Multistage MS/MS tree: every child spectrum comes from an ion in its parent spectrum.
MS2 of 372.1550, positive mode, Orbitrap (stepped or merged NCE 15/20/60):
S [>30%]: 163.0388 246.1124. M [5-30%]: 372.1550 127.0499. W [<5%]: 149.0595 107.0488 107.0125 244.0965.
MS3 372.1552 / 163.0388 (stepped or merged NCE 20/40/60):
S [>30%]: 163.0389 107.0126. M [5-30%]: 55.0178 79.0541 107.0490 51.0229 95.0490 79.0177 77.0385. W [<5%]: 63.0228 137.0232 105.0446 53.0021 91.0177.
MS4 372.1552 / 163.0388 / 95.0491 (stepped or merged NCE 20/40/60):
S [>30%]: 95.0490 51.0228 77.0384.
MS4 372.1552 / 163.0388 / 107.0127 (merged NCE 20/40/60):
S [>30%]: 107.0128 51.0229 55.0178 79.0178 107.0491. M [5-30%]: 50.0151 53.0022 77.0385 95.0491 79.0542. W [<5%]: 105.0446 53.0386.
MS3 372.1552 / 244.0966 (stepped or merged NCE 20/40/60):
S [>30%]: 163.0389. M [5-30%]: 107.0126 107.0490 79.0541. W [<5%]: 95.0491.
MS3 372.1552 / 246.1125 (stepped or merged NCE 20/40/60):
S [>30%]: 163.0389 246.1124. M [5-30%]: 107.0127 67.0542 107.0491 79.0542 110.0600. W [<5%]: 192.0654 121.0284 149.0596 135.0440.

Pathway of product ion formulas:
C19H22N3O5+, minus C10H15N3O2 gives C9H7O3+, minus C3O2 gives C6H7O+
C19H22N3O5+, minus C10H15N3O2 gives C9H7O3+, minus C3H4O gives C6H3O2+
C19H22N3O5+, minus C5H8N2O2 gives C14H14NO3+
C19H22N3O5+, minus C5H6N2O2 gives C14H16NO3+
Q: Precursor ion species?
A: [M+H]+
Q: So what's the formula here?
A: C19H21N3O5
Q: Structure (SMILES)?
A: COc1cnc(OC2CCN(C(=O)c3cccc4c3OCCO4)CC2)nc1
